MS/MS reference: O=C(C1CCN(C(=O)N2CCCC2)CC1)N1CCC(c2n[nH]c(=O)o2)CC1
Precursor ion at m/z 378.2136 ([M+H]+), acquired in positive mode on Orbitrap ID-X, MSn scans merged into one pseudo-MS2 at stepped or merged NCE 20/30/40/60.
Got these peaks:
- 55.0542   27 C4H7+
- 67.0542   49 C5H7+
- 98.0600   33 C5H8NO+
- 170.0924   24 C7H12N3O2+
- 263.1502   49 C13H19N4O2+
- 264.1342   100 C13H18N3O3+
- 307.1402   77 C14H19N4O4+
- 378.2134   38 C18H28N5O4+
